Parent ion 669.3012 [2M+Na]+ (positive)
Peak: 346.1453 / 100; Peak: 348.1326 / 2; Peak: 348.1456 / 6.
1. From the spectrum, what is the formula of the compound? C17H25NO3S
2. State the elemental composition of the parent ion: C34H50N2NaO6S2+
3. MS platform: Bruker timsTOF Pro 2
4. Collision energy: 20 eV
5. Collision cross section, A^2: 257.9
